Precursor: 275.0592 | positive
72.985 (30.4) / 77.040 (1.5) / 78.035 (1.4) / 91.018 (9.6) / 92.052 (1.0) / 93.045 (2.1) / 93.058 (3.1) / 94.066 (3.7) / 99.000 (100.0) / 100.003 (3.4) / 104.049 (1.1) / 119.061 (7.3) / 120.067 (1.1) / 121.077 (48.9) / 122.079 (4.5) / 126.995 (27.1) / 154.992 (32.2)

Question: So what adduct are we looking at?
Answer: [M+H]+
Question: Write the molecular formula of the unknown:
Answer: C14H11ClN2O2
Question: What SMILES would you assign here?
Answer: O=C(c1ccc(O)c(Cl)c1)N1CCc2cnccc21
Question: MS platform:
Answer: Bruker timsTOF Pro 2
Question: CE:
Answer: 60 eV
Question: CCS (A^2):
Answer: 163.8
